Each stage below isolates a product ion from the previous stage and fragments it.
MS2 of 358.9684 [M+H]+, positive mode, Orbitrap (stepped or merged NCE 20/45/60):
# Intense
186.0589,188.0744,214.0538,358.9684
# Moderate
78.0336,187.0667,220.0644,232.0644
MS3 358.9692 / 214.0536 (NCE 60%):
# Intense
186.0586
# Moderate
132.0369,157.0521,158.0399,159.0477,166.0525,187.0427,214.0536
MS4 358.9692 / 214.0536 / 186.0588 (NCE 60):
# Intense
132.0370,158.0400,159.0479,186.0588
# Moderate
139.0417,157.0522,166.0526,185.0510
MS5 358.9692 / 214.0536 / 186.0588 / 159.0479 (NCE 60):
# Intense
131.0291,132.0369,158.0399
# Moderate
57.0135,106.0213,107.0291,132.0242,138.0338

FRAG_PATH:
C12H9FIN2O2+, minus H2IO gives C12H7FN2O+, minus CO gives C11H7FN2+, minus CHN gives C10H6FN+
Which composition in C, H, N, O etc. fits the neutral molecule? C12H8FIN2O2. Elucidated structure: O=C(O)c1ccncc1Nc1ccc(I)cc1F.
